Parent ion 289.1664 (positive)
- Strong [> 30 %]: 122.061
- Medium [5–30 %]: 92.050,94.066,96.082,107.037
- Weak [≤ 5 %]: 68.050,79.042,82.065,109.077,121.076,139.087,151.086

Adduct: [M+H]+
Formula: C15H20N4O2
Fragments: 151.086 C8H11N2O+, 122.061 C7H8NO+, 109.077 C6H9N2+, 96.082 C6H10N+, 94.066 C6H8N+, 92.050 C6H6N+
Groups: amide
Smiles: CCc1[nH]ccc1C(=O)NC(C)(c1noc(C)n1)C1CC1
Instrument: Bruker timsTOF Pro 2
Collision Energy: 40 eV
Ccs: 167.8
